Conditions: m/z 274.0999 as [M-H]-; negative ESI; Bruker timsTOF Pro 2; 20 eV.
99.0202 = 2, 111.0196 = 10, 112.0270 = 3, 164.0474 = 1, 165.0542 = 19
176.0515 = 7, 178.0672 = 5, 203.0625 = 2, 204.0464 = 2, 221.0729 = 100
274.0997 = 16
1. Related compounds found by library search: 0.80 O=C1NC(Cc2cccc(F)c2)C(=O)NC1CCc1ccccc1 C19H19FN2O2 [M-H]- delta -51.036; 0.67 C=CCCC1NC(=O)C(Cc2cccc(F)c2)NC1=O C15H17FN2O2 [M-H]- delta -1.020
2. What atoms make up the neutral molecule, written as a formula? C14H14FN3O2
3. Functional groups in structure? lactam, nitrile, benzene ring, piperazine, aryl fluoride
4. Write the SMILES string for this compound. N#CCCC1NC(=O)C(Cc2cccc(F)c2)NC1=O
